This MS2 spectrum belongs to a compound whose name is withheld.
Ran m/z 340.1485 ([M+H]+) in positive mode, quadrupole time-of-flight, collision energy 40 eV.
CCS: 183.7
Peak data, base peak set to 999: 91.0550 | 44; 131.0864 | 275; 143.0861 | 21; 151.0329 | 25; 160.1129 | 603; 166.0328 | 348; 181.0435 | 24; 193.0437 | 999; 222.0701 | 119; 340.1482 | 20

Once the [M+H]+ adduct is accounted for, M = 340.1485 - 1.0073 = 339.1412 Da.
Of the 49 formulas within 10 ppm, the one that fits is C19H21N3OS (+2.0 ppm, RDBE 11).
The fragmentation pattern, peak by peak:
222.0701 C10H12N3OS+, loss of C9H10
193.0437 C9H9N2OS+, loss of C10H13N
160.1129 C11H14N+, loss of C8H8N2OS
131.0864 C10H11+, loss of C9H11N3OS
91.0550 C7H7+, loss of C12H15N3OS; benzyl/tropylium
Answer: C19H21N3OS, CC1c2ccccc2CCN1Cc1nc2sc(C)c(C)c2c(=O)[nH]1
